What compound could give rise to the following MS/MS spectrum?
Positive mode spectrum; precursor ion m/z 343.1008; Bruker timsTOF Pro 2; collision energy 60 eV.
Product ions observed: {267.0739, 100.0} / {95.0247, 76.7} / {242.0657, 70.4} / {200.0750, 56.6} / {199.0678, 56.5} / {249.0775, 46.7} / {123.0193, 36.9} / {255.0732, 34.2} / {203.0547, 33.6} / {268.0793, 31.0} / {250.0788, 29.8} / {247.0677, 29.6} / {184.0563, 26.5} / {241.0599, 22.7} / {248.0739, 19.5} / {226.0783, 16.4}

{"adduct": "[M+H]+", "neutral_mass": "342.0928", "precursor_ion": "C17H13F2N4O2+", "fragments": "247.0677 C13H9F2N2O+, 123.0193 C5H3N2O2+", "formula": "C17H12F2N4O2", "rdbe": "13", "groups": "amide; aniline nitrogen; benzene ring; aryl fluoride", "smiles": "c1(F)ccccc1Nc1cc(F)ccc1NC(=O)c1ccc(=O)[nH]n1", "name": "N-{4-fluoro-2-[(2-fluorophenyl)amino]phenyl}-6-oxo-1,6-dihydropyridazine-3-carboxamide"}
